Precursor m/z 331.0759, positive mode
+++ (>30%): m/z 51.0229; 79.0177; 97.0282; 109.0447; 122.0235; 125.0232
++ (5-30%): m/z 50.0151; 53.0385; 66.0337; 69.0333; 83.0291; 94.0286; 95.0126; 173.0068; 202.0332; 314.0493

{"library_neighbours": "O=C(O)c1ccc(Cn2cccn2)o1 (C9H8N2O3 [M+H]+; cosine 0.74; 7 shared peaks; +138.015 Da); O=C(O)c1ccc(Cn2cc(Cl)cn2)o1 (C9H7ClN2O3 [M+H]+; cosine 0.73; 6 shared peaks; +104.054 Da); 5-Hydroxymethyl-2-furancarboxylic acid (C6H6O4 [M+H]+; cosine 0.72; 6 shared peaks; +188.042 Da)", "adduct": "[M+NH4]+", "formula": "C13H12FNO5S", "precursor_ion": "C13H16FN2O5S+", "fragments": "125.0232 C6H5O3+, 79.0177 C5H3O+, 51.0229 C4H3+", "diagnostic_ions": "109.0447 = fluorobenzyl", "smiles": "c1(S(=O)(=O)NCc2ccc(C(=O)O)o2)ccc(F)cc1C", "instrument": "Orbitrap ID-X, MSn scans merged into one pseudo-MS2", "collision_energy": "stepped or merged NCE 15/20/40/60"}
